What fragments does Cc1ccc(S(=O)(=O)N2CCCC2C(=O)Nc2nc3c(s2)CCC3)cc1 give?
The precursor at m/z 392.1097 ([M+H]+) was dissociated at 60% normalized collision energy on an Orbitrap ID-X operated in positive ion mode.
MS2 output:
strong (>30%): 155.0159 [C7H7O2S+] 119.0602 109.0646 91.0541 [C7H7+]
medium (5-30%): 224.0738 [C11H14NO2S+] 141.0479 [C6H9N2S+]
weak (<5%): 70.0650 [C4H8N+] 65.0385 [C5H5+]
